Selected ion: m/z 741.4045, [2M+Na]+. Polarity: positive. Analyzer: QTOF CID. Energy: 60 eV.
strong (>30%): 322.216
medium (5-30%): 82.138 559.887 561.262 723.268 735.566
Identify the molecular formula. C17H25N7O2
